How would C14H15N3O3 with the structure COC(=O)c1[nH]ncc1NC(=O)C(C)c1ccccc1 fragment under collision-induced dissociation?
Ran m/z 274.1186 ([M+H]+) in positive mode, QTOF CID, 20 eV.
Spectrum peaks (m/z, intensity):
major (> 30 %) at m/z 105.070 [C8H9+], 142.062 [C5H8N3O2+], 110.035 [C4H4N3O+], 242.093 [C13H12N3O2+].
moderate (5–30 %) at m/z 103.055 [C8H7+].
minor (≤ 5 %) at m/z 77.039 [C6H5+].
